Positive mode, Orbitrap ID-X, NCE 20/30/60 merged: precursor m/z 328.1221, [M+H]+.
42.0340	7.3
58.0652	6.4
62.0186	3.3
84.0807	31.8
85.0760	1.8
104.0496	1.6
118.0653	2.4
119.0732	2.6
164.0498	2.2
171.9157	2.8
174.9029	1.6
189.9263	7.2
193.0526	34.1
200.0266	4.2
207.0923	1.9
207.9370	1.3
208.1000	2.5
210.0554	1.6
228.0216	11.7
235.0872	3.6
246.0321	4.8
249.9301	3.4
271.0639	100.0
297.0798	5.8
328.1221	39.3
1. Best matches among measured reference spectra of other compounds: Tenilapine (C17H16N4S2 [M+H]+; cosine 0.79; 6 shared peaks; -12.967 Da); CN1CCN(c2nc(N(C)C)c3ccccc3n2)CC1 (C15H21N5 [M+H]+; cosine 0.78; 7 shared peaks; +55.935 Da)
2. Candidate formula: C18H18ClN3O
3. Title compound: loxapine
4. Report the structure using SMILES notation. CN1CCN(C2=Nc3ccccc3Oc3ccc(Cl)cc32)CC1
